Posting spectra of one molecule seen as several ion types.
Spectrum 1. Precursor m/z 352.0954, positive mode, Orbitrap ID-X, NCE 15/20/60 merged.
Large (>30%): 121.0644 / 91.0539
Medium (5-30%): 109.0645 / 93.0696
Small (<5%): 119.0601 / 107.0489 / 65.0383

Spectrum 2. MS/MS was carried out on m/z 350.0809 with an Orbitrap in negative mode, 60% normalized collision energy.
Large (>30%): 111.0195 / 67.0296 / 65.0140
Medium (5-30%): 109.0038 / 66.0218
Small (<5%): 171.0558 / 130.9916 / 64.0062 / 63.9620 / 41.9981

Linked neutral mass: 351.0881 from 352.0954 as [M+H]+, 351.0882 from 350.0809 as [M-H]-
{"formula": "C15H17N3O5S", "fragments": "from the [M+H]+ precursor, 121.0644 C8H9O+, 109.0645 C7H9O+, 93.0696 C7H9+, 91.0539 C7H7+, 65.0383 C5H5+", "smiles": "COc1ccccc1CN(C1CC1)S(=O)(=O)c1[nH]ncc1C(=O)O"}
